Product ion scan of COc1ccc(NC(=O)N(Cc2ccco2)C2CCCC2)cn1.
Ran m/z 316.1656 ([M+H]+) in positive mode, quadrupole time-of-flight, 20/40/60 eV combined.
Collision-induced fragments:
* 80.037 -> 2 [C4H4N2+]
* 81.034 -> 10 [C5H5O+]
* 91.029 -> 3 [C5H3N2+]
* 108.032 -> 11 [C5H4N2O+]
* 119.025 -> 16 [C6H3N2O+]
* 136.027 -> 27 [C6H4N2O2+]
* 151.051 -> 100 [C7H7N2O2+]
* 166.123 -> 9 [C10H16NO+]
* 316.166 -> 12 [C17H22N3O3+]
Collision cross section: 178.6
